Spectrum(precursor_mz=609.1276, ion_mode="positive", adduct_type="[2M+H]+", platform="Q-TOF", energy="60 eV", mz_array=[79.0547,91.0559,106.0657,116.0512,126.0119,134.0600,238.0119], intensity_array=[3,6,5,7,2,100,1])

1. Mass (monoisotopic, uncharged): 304.0615
2. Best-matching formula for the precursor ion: C30H27Cl2N4O6+
3. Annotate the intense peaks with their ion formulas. 134.0600 C8H8NO+; 116.0512 C8H6N+; 106.0657 C7H8N+; 91.0559 C7H7+
4. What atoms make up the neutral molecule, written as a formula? C15H13ClN2O3
5. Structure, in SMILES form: CNc1ccccc1C(=O)Nc1ccc(Cl)c(C(=O)O)c1
